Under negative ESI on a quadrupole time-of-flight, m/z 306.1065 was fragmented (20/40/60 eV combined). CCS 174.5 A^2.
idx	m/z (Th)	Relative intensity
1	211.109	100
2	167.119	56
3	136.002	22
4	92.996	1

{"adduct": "[M-H]-", "formula": "C12H16F3N3O3", "precursor_ion": "C12H15F3N3O3-", "groups": "amide; tertiary amine; morpholine; trifluoromethyl", "smiles": "CC1COCCN1CCNC(=O)c1conc1C(F)(F)F", "name": "N-[2-(3-methylmorpholin-4-yl)ethyl]-3-(trifluoromethyl)-1,2-oxazole-4-carboxamide"}
